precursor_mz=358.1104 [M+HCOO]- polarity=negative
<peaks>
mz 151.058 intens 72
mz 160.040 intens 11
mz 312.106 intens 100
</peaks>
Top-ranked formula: C18H19NO2S
Major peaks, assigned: 312.106 C18H18NO2S-, 160.040 C9H6NO2-, 151.058 C9H11S-
What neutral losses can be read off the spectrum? CH2O2 (formic acid from the adduct) to 312.106
Molecular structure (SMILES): CC(=O)c1cccc(NC(=O)c2csc3c2CCC(C)C3)c1
Instrument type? Orbitrap ID-X
Which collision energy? stepped or merged NCE 15/20/60
